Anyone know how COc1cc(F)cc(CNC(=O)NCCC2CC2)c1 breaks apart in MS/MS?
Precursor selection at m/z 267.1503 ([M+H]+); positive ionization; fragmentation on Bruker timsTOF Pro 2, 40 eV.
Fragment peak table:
#m/z,abundance,annotation
69.0697,45,C5H9+
83.0290,51,C5H4F+
86.0965,28,C5H12N+
91.0546,108,C7H7+
96.0370,35,C6H5F+
109.0451,311,C7H6F+
124.0322,26,C7H5FO+
139.0557,1000,C8H8FO+
Collision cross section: 162.2
